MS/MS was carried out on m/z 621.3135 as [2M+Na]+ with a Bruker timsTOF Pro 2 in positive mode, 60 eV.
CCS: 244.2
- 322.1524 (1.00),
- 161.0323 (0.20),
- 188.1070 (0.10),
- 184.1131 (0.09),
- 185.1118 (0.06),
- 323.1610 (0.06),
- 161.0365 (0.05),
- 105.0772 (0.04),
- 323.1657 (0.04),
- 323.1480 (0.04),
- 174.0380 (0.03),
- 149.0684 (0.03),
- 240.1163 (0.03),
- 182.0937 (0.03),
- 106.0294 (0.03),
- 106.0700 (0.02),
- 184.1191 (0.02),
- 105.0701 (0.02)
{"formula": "C17H21N3O2", "fragments": "322.1524 C17H21N3NaO2+; 188.1070 C12H14NO+; 161.0323 C6H6N2NaO2+; 149.0684 C6H10N2NaO+", "groups": "urea, benzene ring", "smiles": "O=C(NCc1cc(C)on1)N(CC=C)CCc1ccccc1"}
